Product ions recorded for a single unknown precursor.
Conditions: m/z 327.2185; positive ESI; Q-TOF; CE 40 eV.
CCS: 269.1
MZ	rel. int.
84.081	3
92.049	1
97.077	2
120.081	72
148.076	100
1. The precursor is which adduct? [M+H]+
2. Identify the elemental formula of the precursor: C19H27N4O+
3. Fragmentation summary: 148.076 C9H10NO+, 120.081 C8H10N+, 84.081 C5H10N+
4. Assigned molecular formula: C19H26N4O
5. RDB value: 9
6. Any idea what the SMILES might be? CCc1nccn1C1CCCN(C(=O)CCCc2ccccn2)C1
